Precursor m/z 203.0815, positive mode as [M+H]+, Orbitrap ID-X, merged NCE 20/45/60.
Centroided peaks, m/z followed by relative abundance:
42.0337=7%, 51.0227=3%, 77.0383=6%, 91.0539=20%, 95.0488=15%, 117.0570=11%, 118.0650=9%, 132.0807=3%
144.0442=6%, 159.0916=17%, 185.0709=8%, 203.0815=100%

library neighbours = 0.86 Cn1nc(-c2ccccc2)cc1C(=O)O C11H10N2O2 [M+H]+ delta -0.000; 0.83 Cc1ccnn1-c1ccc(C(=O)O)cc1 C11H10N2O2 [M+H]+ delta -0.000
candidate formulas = C11H10N2O2 (0.0 ppm), C8H14ClF3 (+3.0 ppm), C6H11ClN6 (+4.2 ppm), C6H13F3N2S (-4.6 ppm)
formula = C11H10N2O2
smiles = Cc1nn(-c2ccccc2)cc1C(=O)O
